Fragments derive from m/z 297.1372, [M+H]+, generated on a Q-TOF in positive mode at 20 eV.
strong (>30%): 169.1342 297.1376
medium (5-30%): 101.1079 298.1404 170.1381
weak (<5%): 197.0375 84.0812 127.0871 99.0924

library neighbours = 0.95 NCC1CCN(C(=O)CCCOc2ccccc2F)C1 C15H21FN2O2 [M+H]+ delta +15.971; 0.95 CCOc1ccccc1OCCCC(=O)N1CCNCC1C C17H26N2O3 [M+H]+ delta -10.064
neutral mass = 296.1292
formula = C15H21ClN2O2
fragments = 169.1342 C9H17N2O+, 101.1079 C5H13N2+
rdbe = 6
smiles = NCC1CCN(C(=O)CCCOc2ccccc2Cl)C1
